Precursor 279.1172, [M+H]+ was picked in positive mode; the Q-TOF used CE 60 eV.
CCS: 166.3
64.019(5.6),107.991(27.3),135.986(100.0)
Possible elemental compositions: C14H15F5 (+1.9 ppm), C14H18N2O2S (+3.7 ppm), C13H20ClFO3 (+5.1 ppm); 28 CHNOPSFCl formulas within 10 ppm
Identify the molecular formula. C14H18N2O2S
Exercise: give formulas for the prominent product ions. 135.986 C6H2NOS+, 107.991 C5H2NS+, 64.019 C4H2N+
Structural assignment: CC(C)(C)C1CN(C(=O)c2cscc2C#N)CCO1
